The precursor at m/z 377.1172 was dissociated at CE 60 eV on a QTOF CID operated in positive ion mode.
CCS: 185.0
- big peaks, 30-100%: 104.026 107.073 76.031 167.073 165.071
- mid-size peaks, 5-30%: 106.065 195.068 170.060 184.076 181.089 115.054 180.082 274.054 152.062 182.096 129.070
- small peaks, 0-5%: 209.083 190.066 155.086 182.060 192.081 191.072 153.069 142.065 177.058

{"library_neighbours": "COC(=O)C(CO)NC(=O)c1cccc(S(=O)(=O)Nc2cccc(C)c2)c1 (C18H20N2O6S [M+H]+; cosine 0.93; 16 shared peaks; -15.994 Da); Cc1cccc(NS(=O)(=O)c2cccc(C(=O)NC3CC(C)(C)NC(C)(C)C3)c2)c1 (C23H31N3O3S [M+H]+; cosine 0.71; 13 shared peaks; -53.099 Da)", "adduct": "[M+H]+", "formula": "C18H20N2O5S", "precursor_ion": "C18H21N2O5S+", "smiles": "Cc1cccc(NS(=O)(=O)c2cccc(C(=O)NCC(C)C(=O)O)c2)c1"}
